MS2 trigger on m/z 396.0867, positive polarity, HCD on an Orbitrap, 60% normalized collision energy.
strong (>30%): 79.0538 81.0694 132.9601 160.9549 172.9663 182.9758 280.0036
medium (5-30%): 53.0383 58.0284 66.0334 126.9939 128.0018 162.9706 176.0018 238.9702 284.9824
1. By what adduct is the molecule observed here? [M+H]+
2. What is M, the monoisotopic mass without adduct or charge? 395.0803
3. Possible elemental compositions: C14H17ClF3N5OS (-0.1 ppm), C10H16ClFN9O3P (+2.0 ppm), C18H19Cl2N3O3 (-2.3 ppm), C12H16F2N5O6P (-3.0 ppm), C11H18ClN7O5S (+3.9 ppm); 90 CHNOPSFCl formulas within 5 ppm
4. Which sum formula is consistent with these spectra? C18H19Cl2N3O3
5. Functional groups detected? amide; alcohol; benzene ring; aryl chloride
6. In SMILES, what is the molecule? CN(CC1(O)CCCC1)C(=O)c1ccc(Oc2cccc(Cl)c2Cl)nn1
